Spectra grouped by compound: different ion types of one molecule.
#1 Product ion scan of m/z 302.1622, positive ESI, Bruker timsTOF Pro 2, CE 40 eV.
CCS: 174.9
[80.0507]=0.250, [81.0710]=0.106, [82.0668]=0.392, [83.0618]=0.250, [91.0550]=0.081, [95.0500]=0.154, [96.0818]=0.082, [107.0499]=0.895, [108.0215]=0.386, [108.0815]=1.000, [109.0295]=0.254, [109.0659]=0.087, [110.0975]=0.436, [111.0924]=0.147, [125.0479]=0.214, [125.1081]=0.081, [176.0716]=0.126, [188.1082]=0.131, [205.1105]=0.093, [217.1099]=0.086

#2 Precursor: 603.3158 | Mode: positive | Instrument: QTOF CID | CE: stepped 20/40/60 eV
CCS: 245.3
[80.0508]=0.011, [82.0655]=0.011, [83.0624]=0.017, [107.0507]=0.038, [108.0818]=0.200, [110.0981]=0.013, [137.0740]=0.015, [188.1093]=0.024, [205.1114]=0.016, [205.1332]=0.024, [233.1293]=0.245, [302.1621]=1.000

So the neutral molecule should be 301.1549 from 302.1622 as [M+H]+, 301.1543 from 603.3158 as [2M+H]+.
- Assigned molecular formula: C15H19N5O2
- For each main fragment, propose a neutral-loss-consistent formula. from the [M+H]+ precursor, 110.0975 C7H12N+; 109.0295 C6H5O2+; 108.0815 C7H10N+; 107.0499 C7H7O+; 82.0668 C5H8N+
- Structure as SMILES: O=C(NC1CCNC12CCC2)c1ccc(Cn2ccnn2)o1
